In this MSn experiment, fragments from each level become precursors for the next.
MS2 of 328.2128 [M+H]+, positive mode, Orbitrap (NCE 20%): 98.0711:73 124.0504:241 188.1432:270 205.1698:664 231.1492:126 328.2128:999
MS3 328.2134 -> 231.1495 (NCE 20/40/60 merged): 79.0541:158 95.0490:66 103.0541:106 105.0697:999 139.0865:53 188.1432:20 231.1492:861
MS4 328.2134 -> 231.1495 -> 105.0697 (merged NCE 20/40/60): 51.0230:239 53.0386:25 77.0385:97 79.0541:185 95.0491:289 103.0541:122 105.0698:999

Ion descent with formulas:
C18H26N5O+ -(C4H7N3)-> C14H19N2O+ -(C6H10N2O)-> C8H9+
Formula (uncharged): C18H25N5O. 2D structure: C1(NC(=O)Nc2ccn(C)n2)CCN(CCc2ccccc2)CC1.
